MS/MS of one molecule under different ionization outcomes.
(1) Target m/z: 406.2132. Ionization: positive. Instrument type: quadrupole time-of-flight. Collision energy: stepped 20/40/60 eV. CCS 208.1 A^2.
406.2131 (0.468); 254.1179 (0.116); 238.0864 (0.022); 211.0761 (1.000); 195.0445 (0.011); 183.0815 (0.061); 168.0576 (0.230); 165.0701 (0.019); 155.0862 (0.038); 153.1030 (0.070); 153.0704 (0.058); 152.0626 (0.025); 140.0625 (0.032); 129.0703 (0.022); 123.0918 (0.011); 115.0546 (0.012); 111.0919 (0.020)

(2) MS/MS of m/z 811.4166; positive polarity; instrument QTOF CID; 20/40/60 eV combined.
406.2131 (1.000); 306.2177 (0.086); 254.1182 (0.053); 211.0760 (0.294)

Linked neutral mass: 405.2059 from 406.2132 as [M+H]+, 405.2047 from 811.4166 as [2M+H]+
1. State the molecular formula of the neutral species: C24H27N3O3
2. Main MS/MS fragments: from the [M+H]+ precursor, 254.1179 C16H16NO2+; 211.0761 C14H11O2+; 183.0815 C13H11O+; 153.1030 C8H13N2O+; 153.0704 C12H9+
3. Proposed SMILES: COc1ccc(C(=O)N2CCOCC2c2c(C)nn(C)c2C)cc1-c1ccccc1
4. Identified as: 4-{6-methoxy-[1,1'-biphenyl]-3-carbonyl}-3-(1,3,5-trimethyl-1H-pyrazol-4-yl)morpholine
